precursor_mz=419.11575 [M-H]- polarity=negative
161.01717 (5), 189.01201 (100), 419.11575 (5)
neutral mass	420.1232
candidate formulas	C11H23Cl2F5N6O (-0.1 ppm), C20H19F3N4OS (-0.3 ppm), C17H20F4N4O2S (-3.1 ppm), C9H21F5N6O5S (+3.8 ppm); 112 CHNOPSFCl formulas within 5 ppm
formula	C20H19F3N4OS
smiles	O=C(CSc1nc2ccccc2[nH]1)N1CCN(c2cccc(C(F)(F)F)c2)CC1
name	2-[(2-oxo-2-{4-[3-(trifluoromethyl)phenyl]-1-piperazinyl}ethyl)sulfanyl]-1H-benzimidazole
instrument	Orbitrap ID-X
collision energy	NCE 30%
